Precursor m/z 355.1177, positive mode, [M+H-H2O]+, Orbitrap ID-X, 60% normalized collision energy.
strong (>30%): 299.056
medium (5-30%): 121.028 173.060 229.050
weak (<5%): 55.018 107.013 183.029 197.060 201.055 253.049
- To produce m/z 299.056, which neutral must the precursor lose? C4H8
- Empirical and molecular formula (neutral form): C20H20O7
- SMILES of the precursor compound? CC(C)(O)CCc1c(O)cc(O)c2c(=O)c(O)c(-c3ccc(O)cc3)oc12
- Exam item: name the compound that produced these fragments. Noricaritin
- Source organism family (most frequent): Fabaceae
